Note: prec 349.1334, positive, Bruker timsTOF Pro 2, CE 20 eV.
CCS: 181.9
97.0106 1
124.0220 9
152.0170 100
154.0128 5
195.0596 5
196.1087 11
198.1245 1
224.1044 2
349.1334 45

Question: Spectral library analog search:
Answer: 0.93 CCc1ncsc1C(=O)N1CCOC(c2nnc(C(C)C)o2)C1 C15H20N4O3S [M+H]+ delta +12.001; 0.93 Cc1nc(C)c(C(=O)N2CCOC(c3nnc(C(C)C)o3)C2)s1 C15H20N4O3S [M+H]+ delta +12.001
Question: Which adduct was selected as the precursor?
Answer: [M+H]+
Question: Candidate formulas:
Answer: C12H23ClF2N2O5 (-0.7 ppm), C14H14F2N8O (+0.7 ppm), C16H20N4O3S (+1.5 ppm), C14H19F3N4OS (+8.5 ppm); 86 CHNOPSFCl formulas within 10 ppm
Question: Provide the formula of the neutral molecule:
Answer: C16H20N4O3S
Question: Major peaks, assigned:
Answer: 196.1087 C9H14N3O2+, 195.0596 C9H11N2OS+, 152.0170 C7H6NOS+, 124.0220 C6H6NS+
Question: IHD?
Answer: 9
Question: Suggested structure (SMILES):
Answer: CC(C)c1nnc(C2CN(C(=O)c3scnc3C3CC3)CCO2)o1
Question: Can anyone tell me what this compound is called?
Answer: 4-(4-cyclopropyl-1,3-thiazole-5-carbonyl)-2-[5-(propan-2-yl)-1,3,4-oxadiazol-2-yl]morpholine
